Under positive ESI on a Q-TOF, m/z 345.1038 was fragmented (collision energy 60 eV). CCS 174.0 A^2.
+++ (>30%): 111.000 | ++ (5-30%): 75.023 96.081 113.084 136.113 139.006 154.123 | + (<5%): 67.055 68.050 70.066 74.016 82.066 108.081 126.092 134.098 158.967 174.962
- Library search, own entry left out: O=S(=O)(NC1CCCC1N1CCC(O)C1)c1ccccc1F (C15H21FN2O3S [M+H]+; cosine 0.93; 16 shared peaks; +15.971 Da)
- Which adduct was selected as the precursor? [M+H]+
- What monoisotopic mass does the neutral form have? 344.0961
- Neutral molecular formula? C15H21ClN2O3S
- Composition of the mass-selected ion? C15H22ClN2O3S+
- Neutral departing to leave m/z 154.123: C6H6ClNO2S
- Give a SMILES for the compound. O=S(=O)(NC1CCCC1N1CCC(O)C1)c1ccccc1Cl
